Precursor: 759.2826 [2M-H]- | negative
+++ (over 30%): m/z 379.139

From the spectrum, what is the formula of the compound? C21H18F2N4O
Formula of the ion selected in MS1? C42H35F4N8O2-
MS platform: Bruker timsTOF Pro 2
CE: 20 eV
CCS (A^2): 271.1
